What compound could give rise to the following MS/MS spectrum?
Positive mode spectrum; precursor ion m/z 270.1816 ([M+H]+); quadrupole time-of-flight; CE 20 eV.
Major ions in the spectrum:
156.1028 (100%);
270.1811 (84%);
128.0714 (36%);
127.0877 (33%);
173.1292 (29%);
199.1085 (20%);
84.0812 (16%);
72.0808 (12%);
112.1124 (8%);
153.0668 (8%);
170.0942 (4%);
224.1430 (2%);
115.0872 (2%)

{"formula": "C13H23N3O3", "smiles": "C1CC1CNC(=O)NC1CCN(C(=O)OCC)CC1", "name": "ethyl 4-{[(cyclopropylmethyl)carbamoyl]amino}piperidine-1-carboxylate"}
